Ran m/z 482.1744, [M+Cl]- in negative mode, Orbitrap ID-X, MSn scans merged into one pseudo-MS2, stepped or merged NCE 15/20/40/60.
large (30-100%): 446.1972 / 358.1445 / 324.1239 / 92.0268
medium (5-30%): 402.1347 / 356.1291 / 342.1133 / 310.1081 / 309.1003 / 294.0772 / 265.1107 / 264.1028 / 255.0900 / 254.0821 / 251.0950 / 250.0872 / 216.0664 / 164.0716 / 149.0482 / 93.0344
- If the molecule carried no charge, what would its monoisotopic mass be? 447.2046
- Neutral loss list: ClH (hydrogen chloride) to 446.1972
- Molecular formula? C27H29NO5
- Structure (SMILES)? c1(OCC)ccc(C2C(C(=O)OC)=C(C)NC3=C2C(=O)CC(c2ccc(OC)cc2)C3)cc1
